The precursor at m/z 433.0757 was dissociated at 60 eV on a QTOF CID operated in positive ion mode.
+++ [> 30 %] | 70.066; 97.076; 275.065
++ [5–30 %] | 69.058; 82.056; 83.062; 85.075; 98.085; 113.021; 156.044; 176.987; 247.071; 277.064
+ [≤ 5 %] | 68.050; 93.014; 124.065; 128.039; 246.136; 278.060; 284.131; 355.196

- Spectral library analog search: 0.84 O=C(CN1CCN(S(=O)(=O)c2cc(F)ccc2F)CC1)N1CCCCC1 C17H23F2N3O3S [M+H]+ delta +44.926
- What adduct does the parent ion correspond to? [M+Na]+
- Candidate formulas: C17H16F2N4O4S (+1.1 ppm), C19H18Cl2F2N4 (-2.9 ppm), C13H18F4O10 (+7.0 ppm); 245 CHNOPSFCl formulas within 10 ppm
- What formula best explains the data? C17H16F2N4O4S
- Substructures: tertiary amine; sulfonamide; benzene ring; piperazine; furan; aryl fluoride
- Top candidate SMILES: O=S(=O)(c1cc(F)ccc1F)N1CCN(Cc2nc(-c3ccco3)no2)CC1
